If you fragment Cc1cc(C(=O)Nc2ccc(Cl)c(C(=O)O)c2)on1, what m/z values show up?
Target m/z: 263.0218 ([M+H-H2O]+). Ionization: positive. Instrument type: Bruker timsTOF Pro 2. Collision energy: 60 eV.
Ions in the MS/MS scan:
72.9843 14
74.0155 5
75.0233 13
82.0289 27
90.0338 6
96.9839 8
100.0182 15
102.0346 12
111.0003 6
123.9954 100
CCS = 156.0
